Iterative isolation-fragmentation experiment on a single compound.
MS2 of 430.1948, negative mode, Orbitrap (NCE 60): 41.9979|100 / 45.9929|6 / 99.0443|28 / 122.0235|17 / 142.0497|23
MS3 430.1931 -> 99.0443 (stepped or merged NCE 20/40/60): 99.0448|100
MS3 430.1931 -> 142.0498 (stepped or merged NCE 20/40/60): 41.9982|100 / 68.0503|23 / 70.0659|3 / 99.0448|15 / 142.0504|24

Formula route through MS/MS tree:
C23H26F2N3O3- -(C18H19F2N3O)-> C5H7O2-
C23H26F2N3O3- -(C17H18F2N2)-> C6H8NO3-
1. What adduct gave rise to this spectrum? [M-H]-
2. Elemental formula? C23H27F2N3O3
3. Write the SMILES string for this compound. CC(C)C(NC(=O)N1CCN(C(c2ccc(F)cc2)c2ccc(F)cc2)CC1)C(=O)O
